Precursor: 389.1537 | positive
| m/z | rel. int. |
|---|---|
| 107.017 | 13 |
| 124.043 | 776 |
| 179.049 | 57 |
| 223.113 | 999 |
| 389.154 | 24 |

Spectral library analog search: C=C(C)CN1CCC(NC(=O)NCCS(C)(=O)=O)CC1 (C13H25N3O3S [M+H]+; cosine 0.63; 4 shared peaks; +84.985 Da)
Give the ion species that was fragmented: [M+H]+
Candidate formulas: C20H24N2O4S (+1.9 ppm), C11H29N6O3PS2 (-4.1 ppm), C17H22F2N2O6 (+4.7 ppm), C13H24F3N4O4P (-5.9 ppm), C14H29ClN2O6S (+7.6 ppm); 125 CHNOPSFCl formulas within 10 ppm
Molecular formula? C20H24N2O4S
Canonical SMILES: CC1Cc2cc(-c3ccc(CNC(=O)NCCS(C)(=O)=O)cc3)ccc2O1
So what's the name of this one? 3-(2-methanesulfonylethyl)-1-{[4-(2-methyl-2,3-dihydro-1-benzofuran-5-yl)phenyl]methyl}urea
Instrument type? Bruker timsTOF Pro 2
CE: 20 eV
CCS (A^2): 199.3
